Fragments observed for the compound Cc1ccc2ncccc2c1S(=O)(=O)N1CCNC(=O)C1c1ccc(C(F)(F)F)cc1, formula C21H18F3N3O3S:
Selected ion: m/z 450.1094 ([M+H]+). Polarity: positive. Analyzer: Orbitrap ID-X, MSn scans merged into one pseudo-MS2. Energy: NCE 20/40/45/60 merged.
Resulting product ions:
89.0385 11 C7H5+
95.0491 10
115.0542 36
117.0572 10 C8H7N+
130.0651 16 C9H8N+
141.0572 28
142.0651 67 C10H8N+
143.0729 100 C10H9N+
144.0807 27 C10H10N+
158.0600 44 C10H8NO+
160.0757 31 C10H10NO+
206.0273 14 C10H8NO2S+
215.0794 8 C10H10F3N2+
223.0682 16 C11H9F2N2O+
224.0761 8
450.1097 23 C21H19F3N3O3S+
